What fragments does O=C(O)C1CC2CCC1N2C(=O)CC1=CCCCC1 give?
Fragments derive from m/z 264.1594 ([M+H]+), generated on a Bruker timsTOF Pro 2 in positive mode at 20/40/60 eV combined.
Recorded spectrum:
++ (5-30%): m/z 79.0547 80.0507 77.0393 81.0704 122.0606 150.0558 123.0811 168.0666
+++ (30-100%): m/z 264.1597 142.0869 124.0765 95.0860
Ion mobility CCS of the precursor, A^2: 160.2
